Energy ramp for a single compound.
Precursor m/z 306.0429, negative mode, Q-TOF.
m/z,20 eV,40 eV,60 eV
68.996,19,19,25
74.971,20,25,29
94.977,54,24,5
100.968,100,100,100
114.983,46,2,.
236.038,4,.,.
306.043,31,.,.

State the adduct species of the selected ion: [M-H]-
Annotate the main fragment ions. 114.983 C2H2F3S-, 100.968 CF3S-, 94.977 C2HF2S-, 74.971 C2FS-, 68.996 CF3-
Anyone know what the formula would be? C12H12F3NO3S
Suggested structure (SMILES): O=C(CSC(F)(F)F)NCc1ccc2c(c1)OCCO2
Name: N-[(2,3-dihydro-1,4-benzodioxin-6-yl)methyl]-2-[(trifluoromethyl)sulfanyl]acetamide
